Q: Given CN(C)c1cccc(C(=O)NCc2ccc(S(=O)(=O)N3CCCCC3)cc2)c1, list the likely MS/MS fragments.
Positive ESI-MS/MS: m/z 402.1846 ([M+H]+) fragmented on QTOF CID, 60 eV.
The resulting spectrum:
{"x": [174.1290,91.0550,106.0660,120.0818,163.0877,107.0736,84.0812,118.0663], "I": [100,63,51,47,39,31,22,15], "annotation": ["","C7H7+","C7H8N+","C8H10N+","C9H11N2O+","C7H9N+","C5H10N+","C8H8N+"]}
Collision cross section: 190.5
